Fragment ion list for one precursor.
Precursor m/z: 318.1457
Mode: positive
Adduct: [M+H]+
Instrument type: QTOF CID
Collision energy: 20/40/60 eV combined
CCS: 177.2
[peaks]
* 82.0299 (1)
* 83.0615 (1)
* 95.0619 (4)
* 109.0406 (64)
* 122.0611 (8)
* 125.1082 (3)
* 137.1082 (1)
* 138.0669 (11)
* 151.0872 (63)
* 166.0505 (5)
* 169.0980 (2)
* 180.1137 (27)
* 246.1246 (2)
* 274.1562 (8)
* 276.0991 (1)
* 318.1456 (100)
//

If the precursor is [M+H]+, then M = 318.1457 - 1.0073 = 317.1384 Da.
Within 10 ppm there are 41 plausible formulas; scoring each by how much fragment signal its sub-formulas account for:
C9H19N9O2S +0.6 ppm, 100%
C16H19N3O4 +2.7 ppm, 100%
C11H20ClN7O2 +5.4 ppm, 100%
C10H20N7O3P +6.0 ppm, 100%
Rather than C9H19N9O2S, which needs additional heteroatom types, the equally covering C16H19N3O4 is selected (+2.7 ppm, RDBE 9).
Here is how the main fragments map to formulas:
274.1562 C15H20N3O2+, loss of carbon dioxide (CO2)
180.1137 C9H14N3O+, loss of C7H6O3
166.0505 C8H8NO3+, loss of C8H12N2O
151.0872 C8H11N2O+, loss of C8H9NO3
138.0669 C6H8N3O+, loss of C10H12O3
122.0611 C7H8NO+, loss of C9H12N2O3
109.0406 C5H5N2O+, loss of C11H15NO3
95.0619 C5H7N2+, loss of C11H13NO4
Substructures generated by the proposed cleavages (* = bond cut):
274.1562 *C1c2ccoc2CCN1C(=O)c1cnn(CCC)c1C
180.1137 *CN(*)C(=O)c1cnn(CCC)c1C
166.0505 *N1CCc2occc2C1C(=O)O
151.0872 *C(=O)c1cnn(CCC)c1C
So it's O=C(c1cnn(CCC)c1C)N1CCc2occc2C1C(=O)O, which fits C16H19N3O4.
